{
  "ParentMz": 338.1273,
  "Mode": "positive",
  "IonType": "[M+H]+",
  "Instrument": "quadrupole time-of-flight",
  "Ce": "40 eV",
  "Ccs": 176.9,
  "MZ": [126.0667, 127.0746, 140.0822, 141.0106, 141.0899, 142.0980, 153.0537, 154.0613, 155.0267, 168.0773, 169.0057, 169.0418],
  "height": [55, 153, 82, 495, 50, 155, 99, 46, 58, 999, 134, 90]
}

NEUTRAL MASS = 337.1193
FRAGMENTS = 169.0418 C9H10ClO+, 169.0057 C8H6ClO2+, 168.0773 C7H10N3O2+, 142.0980 C6H12N3O+, 141.0106 C7H6ClO+
FORMULA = C16H20ClN3O3
RDBE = 8
SMILES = CCOc1c(Cl)cccc1CC(=O)Nc1c(C)nn(C)c1OC
NAME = 2-(3-chloro-2-ethoxyphenyl)-N-(5-methoxy-1,3-dimethyl-1H-pyrazol-4-yl)acetamide
